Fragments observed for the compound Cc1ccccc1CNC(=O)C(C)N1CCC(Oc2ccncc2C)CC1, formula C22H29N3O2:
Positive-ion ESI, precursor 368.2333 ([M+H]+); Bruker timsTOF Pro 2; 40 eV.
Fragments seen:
mz: [259.180, 219.150, 153.102, 134.097, 112.112, 110.097, 105.070, 98.097]
rel_int: [3, 3, 3, 4, 4, 42, 100, 25]
assignment: ["C16H23N2O+", "C13H19N2O+", "C8H13N2O+", "C9H12N+", "C7H14N+", "C7H12N+", "C8H9+", "C6H12N+"]
CCS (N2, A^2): 196.9
